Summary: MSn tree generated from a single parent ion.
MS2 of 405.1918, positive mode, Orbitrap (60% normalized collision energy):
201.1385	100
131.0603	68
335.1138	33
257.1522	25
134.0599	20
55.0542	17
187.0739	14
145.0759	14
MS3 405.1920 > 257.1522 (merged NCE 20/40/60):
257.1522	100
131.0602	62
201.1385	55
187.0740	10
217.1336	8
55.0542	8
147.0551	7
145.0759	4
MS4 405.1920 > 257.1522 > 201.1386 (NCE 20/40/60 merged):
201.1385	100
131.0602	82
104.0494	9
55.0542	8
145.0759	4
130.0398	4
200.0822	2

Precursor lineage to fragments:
C23H25N4O3+ -(C8H6NO2)-> C15H19N3O+
What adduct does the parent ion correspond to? [M+H]+
Top-ranked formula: C23H24N4O3
Suggested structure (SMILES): CC1CCN(c2ccc(-c3noc(CN4C(=O)COc5ccccc54)n3)cc2)CC1
Record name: 4-({3-[4-(4-METHYLPIPERIDIN-1-YL)PHENYL]-1,2,4-OXADIAZOL-5-YL}METHYL)-3,4-DIHYDRO-2H-1,4-BENZOXAZIN-3-ONE
